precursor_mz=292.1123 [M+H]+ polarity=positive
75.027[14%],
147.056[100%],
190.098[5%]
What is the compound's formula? C14H17N3O2S
Identify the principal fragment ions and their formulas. 190.098 C10H12N3O+; 147.056 C8H7N2O+; 75.027 C3H7S+
Q: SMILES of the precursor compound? CSC(C)C(=O)N(C)Cc1nc2ccccc2c(=O)[nH]1
Instrument: Bruker timsTOF Pro 2
Which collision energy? 40 eV
CCS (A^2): 166.2
